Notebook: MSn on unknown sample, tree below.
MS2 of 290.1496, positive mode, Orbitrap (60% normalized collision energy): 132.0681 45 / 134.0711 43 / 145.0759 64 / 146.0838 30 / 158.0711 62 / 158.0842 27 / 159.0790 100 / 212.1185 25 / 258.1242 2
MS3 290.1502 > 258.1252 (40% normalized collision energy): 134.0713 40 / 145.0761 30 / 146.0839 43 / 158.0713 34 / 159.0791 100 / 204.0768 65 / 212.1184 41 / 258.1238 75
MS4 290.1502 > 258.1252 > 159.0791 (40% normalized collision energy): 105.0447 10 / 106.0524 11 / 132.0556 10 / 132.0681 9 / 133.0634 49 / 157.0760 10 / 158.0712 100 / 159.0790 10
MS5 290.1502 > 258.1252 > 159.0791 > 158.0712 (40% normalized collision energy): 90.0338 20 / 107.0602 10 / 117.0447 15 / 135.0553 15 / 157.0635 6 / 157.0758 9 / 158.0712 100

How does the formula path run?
C15H20N3O3+ -(CH4O)-> C14H16N3O2+ -(C5H7O2)-> C9H9N3+ -(H)-> C9H8N3+
{"adduct": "[M+H]+", "formula": "C15H19N3O3", "smiles": "C12CC3CC1C(C3OC)N(c1ncc(C)cc1[N+](=O)[O-])C2"}
